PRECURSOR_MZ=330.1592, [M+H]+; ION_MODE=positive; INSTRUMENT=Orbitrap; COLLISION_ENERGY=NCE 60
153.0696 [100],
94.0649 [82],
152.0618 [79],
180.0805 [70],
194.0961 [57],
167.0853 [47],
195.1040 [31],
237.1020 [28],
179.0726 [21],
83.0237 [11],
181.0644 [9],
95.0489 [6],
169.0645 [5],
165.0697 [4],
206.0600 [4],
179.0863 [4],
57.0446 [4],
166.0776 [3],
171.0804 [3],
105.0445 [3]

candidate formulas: C12H25ClFN3O4 (+0.5 ppm), C11H25FN3O5P (+1.0 ppm), C8H24ClN9OS (+1.9 ppm), C13H20F5N3O (-2.2 ppm), C21H19N3O (-2.7 ppm); 21 CHNOPSFCl formulas within 5 ppm
formula: C21H19N3O
fragments: 237.1020 C15H13N2O+, 195.1040 C14H13N+, 194.0961 C14H12N+, 180.0805 C13H10N+, 179.0726 C13H9N+, 153.0696 C12H9+, 152.0618 C12H8+, 94.0649 C6H8N+
rdbe: 14
smiles: CC(=NNC(=O)Nc1ccccc1)c1ccc(-c2ccccc2)cc1
